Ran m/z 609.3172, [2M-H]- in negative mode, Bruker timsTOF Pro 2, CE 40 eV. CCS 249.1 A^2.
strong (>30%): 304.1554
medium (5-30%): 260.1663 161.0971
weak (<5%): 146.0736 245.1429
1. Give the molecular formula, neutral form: C17H23NO4
2. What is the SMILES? C(=O)(O)C1CCC(=O)N(CCCC)C1c1ccc(OC)cc1
